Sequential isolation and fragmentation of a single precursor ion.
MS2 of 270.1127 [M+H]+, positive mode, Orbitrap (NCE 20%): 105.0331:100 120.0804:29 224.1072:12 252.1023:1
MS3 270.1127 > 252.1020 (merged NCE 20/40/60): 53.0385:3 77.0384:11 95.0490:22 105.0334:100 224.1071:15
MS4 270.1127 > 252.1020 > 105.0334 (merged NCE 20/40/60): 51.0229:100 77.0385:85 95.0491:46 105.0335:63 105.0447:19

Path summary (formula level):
C16H16NO3+ -(H2O)-> C16H14NO2+ -(C9H9NO)-> C7H5O+
formula: C16H15NO3
smiles: O=C(NC(Cc1ccccc1)C(=O)O)c1ccccc1
name: N-Benzoyl-l-phenylalanine
reported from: Penicillium brevicompactum
